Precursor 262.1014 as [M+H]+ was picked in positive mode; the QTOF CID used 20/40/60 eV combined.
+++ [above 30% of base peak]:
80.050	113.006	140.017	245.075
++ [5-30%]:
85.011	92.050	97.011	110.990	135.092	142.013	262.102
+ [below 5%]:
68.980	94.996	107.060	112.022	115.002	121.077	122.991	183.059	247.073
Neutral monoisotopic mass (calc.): 261.0936. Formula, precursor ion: C13H16N3OS+. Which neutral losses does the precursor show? H3N (ammonia) to 245.075. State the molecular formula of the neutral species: C13H15N3OS. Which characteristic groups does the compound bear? amide, tertiary amine, pyridine, thiophene. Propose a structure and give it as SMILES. CN(Cc1ccncc1)Cc1cc(C(N)=O)cs1.
